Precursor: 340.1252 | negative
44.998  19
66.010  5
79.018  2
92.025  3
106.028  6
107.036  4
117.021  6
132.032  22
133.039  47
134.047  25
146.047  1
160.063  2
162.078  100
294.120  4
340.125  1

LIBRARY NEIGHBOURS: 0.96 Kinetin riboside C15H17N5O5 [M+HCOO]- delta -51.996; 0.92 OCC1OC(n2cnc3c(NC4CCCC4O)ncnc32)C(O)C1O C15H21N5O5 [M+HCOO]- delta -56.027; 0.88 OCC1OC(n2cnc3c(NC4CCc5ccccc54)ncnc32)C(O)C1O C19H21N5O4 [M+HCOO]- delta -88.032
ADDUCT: [M+HCOO]-
FORMULA: C12H17N5O4
GROUPS: alcohol; imidazole; pyrimidine
NAME: n6-ethyladenosine
SMILES: CCNc1ncnc2c1ncn2C1OC(CO)C(O)C1O
INSTRUMENT: Orbitrap ID-X, MSn scans merged into one pseudo-MS2
COLLISION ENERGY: stepped or merged NCE 15/20/40/60
